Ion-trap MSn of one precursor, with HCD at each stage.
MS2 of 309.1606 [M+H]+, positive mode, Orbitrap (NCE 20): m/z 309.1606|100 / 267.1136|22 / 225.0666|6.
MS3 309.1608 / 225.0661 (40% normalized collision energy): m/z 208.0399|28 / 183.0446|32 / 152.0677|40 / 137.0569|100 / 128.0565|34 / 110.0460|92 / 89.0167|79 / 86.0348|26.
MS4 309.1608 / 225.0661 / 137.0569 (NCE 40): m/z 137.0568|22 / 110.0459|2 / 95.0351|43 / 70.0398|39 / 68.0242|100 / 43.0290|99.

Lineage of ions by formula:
C12H21N8S+, minus C6H12 gives C6H9N8S+
formula	C12H20N8S
smiles	CSc1ncn(-c2nc(NC(C)C)nc(NC(C)C)n2)n1
name	6-[3-(METHYLSULFANYL)-1H-1,2,4-TRIAZOL-1-YL]-N2,N4-BIS(PROPAN-2-YL)-1,3,5-TRIAZINE-2,4-DIAMINE
